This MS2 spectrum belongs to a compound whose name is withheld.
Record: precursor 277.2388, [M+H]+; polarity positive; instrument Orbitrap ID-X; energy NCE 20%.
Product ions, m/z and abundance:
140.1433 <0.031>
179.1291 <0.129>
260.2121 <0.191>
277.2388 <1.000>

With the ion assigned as [M+H]+, the free molecule has mass 277.2388 - 1.0073 = 276.2315.
Formula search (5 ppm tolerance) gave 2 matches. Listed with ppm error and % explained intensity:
C16H28N4 +0.5 ppm, 100%
C13H29FN4O -3.7 ppm, 9%
The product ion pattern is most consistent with C16H28N4 (mass error +0.5 ppm, RDBE 5).
Here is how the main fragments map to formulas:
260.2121 C16H26N3+, loss of ammonia (H3N)
179.1291 C9H15N4+, loss of C7H14
140.1433 C9H18N+, loss of C7H11N3
The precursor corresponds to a C16H28N4 species with structure Cn1cc(C2CN(CCC(C)(C)C3CC3)CC2N)cn1.
Other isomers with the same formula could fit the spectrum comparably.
